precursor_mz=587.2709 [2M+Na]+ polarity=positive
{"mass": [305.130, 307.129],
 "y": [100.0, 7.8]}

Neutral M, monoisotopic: 282.1402
Formula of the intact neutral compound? C14H22N2O2S
Which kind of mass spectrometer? Bruker timsTOF Pro 2
Collision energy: 20 eV
Collision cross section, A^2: 231.8
